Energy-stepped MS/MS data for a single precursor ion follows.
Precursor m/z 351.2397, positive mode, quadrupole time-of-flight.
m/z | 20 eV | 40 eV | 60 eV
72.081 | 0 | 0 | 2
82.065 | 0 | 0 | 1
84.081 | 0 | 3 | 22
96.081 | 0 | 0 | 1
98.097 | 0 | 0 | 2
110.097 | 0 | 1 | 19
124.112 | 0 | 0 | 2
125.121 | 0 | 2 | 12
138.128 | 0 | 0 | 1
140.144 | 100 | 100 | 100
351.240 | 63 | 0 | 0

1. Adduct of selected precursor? [M+H]+
2. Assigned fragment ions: 140.144 C9H18N+, 125.121 C8H15N+, 110.097 C7H12N+, 84.081 C5H10N+
3. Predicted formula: C18H30N4O3
4. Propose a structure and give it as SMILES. COC1CC(c2nnc(C)o2)N(C(=O)C(C(C)C)N2CCCCC2)C1
5. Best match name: 1-[(2R,4S)-4-methoxy-2-(5-methyl-1,3,4-oxadiazol-2-yl)pyrrolidin-1-yl]-3-methyl-2-(piperidin-1-yl)butan-1-one
